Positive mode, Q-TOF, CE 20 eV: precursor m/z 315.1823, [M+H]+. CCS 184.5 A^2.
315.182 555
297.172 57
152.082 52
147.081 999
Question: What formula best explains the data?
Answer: C17H22N4O2
Question: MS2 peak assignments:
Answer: 297.172 C17H21N4O+; 152.082 C7H10N3O+; 147.081 C10H11O+
Question: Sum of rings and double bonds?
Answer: 9
Question: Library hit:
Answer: N-{[5-(oxolan-3-yl)-4H-1,2,4-triazol-3-yl]methyl}-4-(propan-2-yl)benzamide
Question: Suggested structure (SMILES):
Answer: CC(C)c1ccc(C(=O)NCc2nnc(C3CCOC3)[nH]2)cc1
